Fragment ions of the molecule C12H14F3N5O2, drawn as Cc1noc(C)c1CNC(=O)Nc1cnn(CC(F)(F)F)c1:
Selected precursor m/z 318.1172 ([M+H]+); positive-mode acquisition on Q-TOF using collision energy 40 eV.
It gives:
(192.039,100) = C6H5F3N3O+, (110.060,55) = C6H8NO+, (68.050,52) = C4H6N+, (98.060,44) = C5H8NO+, (153.066,41) = C7H9N2O2+, (122.035,20) = C5H4N3O+, (172.032,19) = C6H4F2N3O+, (82.065,17) = C5H8N+, (203.054,15) = C7H6F3N4+, (166.059,12) = C5H7F3N3+, (86.060,11), (111.059,10)
Collision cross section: 170.7
